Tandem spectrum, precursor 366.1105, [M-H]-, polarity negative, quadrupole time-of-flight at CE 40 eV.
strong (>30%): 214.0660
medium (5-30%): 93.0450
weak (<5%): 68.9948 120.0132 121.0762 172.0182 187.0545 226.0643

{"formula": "C14H20F3N3O3S", "rdbe": "5", "smiles": "C1CN(c2ncccc2S(=O)(=O)NC(C)C)CCC1(O)C(F)(F)F"}
